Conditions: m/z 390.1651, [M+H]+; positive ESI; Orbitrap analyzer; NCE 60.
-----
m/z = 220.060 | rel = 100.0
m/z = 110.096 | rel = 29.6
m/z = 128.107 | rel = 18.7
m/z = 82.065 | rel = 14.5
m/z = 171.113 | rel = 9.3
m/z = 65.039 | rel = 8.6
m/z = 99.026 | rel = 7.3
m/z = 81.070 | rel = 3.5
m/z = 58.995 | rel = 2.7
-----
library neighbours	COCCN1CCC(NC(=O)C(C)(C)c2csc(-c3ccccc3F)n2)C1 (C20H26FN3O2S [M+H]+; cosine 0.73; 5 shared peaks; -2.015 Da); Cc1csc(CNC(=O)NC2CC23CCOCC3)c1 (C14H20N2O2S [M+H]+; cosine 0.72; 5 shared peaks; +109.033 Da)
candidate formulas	C20H24FN3O2S (+1.3 ppm), C10H25FN7O6P (-2.5 ppm), C18H26F2NO4P (+2.8 ppm), C20H27N3OS2 (-4.4 ppm); 49 CHNOPSFCl formulas within 5 ppm
formula	C20H24FN3O2S
fragments	220.060 C12H11FNS+, 171.113 C8H15N2O2+, 128.107 C7H14NO+, 110.096 C7H12N+, 82.065 C5H8N+, 81.070 C6H9+, 65.039 C5H5+
name	Ibiglustat
smiles	CC(C)(NC(=O)OC1CN2CCC1CC2)c1csc(-c2ccc(F)cc2)n1
